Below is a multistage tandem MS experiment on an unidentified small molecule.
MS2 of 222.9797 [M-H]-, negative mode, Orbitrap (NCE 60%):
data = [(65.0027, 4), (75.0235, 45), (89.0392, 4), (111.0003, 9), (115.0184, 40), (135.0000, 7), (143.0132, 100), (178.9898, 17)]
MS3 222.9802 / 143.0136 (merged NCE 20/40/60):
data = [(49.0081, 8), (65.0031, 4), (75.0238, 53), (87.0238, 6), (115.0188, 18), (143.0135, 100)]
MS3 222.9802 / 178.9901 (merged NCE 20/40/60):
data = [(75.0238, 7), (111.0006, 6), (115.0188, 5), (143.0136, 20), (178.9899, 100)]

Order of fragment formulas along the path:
C10H4ClO4-, minus CHClO2 gives C9H3O2-
C10H4ClO4-, minus CO2 gives C9H4ClO2-
- Chemical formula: C10H5ClO4
- Top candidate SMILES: c12ccc(Cl)cc1c(=O)cc(C(=O)O)o2
